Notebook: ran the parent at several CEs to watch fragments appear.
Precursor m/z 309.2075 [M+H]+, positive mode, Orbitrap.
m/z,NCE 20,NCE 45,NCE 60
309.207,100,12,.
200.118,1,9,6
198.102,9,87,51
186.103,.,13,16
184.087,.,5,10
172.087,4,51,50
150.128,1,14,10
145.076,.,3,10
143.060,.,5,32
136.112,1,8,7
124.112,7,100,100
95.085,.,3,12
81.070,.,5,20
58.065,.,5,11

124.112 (C8H14N+) becomes the base peak at high energy, while 309.207 (C19H25N4+) holds that role at low energy.
fragments: 198.102 C12H12N3+; 186.103 C11H12N3+; 172.087 C10H10N3+; 150.128 C10H16N+; 143.060 C9H7N2+; 124.112 C8H14N+; 95.085 C7H11+; 81.070 C6H9+
formula: C19H24N4
smiles: Cc1nnc(N2CC(N3CC4CCCC4C3)C2)c2ccccc12
